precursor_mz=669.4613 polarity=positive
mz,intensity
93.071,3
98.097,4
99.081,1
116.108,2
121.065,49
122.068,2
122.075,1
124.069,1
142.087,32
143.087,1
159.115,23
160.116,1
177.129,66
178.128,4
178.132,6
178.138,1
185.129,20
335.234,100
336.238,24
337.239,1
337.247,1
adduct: [2M+H]+
formula: C19H30N2O3
precursor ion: C38H61N4O6+
smiles: CC(C)COc1ccc(C(C)NC(=O)N2CCC(C(C)O)C2)cc1
instrument: Bruker timsTOF Pro 2
collision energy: stepped 20/40/60 eV
ccs: 273.3
